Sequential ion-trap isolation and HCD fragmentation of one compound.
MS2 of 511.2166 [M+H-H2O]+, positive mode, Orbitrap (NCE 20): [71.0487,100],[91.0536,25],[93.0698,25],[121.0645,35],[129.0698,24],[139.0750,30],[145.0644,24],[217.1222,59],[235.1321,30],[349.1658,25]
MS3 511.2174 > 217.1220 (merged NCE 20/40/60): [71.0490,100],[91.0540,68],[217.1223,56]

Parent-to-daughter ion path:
C25H35O11+ -(C11H18O9)-> C14H17O2+
{"formula": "C25H36O12", "smiles": "C1(O)C(O)C(CO)OC(OC(CCO)CCC=CC#CC#CC=CCO)C1OC1OCC(O)C(O)C1O", "name": "Coreoside b"}
